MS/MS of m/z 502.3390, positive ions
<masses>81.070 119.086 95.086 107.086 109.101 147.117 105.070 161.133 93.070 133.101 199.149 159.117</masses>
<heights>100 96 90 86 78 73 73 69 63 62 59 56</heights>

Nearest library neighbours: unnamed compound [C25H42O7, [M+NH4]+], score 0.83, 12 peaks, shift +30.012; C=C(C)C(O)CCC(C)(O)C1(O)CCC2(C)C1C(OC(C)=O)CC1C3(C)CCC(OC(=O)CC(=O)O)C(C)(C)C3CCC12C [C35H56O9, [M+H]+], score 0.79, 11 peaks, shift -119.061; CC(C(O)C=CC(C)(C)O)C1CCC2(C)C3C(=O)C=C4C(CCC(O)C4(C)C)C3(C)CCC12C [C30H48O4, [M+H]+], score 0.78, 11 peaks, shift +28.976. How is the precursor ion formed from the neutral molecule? [M+NH4]+. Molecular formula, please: C26H44O8. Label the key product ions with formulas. 161.133 C12H17+; 147.117 C11H15+; 119.086 C9H11+; 109.101 C8H13+; 107.086 C8H11+; 105.070 C8H9+; 95.086 C7H11+; 81.070 C6H9+. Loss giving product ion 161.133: C14H31NO8. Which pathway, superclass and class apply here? Terpenoids / Diterpenoids. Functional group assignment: alcohol, glycoside. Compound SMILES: C=C1C(OC2OC(CO)C(O)C(O)C2O)CC2C(C)(C)C(O)CCC2(C)C1CCC(C)=CCO. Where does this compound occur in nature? Acanthospermum hispidum. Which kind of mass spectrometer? Orbitrap ID-X. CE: NCE 60%.
